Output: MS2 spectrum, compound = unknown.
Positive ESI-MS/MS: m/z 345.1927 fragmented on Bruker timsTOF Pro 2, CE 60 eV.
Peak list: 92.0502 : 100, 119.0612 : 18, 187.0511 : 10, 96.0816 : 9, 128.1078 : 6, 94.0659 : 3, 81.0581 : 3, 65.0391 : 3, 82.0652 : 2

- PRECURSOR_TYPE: [M+H]+
- Molecular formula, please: C18H24N4O3
- Give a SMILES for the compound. COC1CC(CN(C)C(=O)c2cnc3cc(C)ccn3c2=O)N(C)C1
